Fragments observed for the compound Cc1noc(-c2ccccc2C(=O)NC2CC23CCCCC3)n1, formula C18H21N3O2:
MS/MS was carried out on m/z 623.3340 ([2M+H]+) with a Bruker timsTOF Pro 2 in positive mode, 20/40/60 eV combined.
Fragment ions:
**intense (30-100%)** 187.051 [C10H7N2O2+]; 312.171 [C18H22N3O2+]
**moderate (5-30%)** 130.029 [C8H4NO+]
**faint (0-5%)** 204.078 [C10H10N3O2+]
CCS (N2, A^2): 242.3
